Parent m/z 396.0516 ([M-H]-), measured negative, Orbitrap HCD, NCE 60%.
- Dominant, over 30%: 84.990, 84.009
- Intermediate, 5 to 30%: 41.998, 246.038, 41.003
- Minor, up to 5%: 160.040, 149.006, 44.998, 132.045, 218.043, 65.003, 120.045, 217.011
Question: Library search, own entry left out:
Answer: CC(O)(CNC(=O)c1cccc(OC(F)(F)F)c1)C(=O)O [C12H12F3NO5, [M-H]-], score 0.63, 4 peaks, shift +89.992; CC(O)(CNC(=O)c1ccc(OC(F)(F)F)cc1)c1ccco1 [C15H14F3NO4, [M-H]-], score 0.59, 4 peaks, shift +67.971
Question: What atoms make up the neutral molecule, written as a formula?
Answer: C18H14F3NO4S
Question: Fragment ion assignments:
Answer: 246.038 C10H7F3NO3-; 160.040 C9H6NO2-; 84.990 CF3O-; 84.009 C3H2NO2-; 41.998 CNO-; 41.003 C2HO-
Question: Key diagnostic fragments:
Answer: 41.998 = cyanate
Question: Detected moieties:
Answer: amide; alcohol; benzene ring; furan; thiophene; trifluoromethyl
Question: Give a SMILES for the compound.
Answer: O=C(NCC(O)c1ccc(-c2cccs2)o1)c1ccc(OC(F)(F)F)cc1
